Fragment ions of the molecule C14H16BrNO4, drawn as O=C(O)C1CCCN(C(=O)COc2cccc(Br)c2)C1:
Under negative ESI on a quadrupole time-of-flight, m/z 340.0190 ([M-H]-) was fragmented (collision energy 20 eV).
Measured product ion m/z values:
strong (>30%): 340.0202 [C14H15BrNO4-] 170.9450 [C6H4BrO-]
medium (5-30%): 296.0301 [C13H15BrNO2-] 238.0236 [C11H13BrN-] 128.0718 [C6H10NO2-]
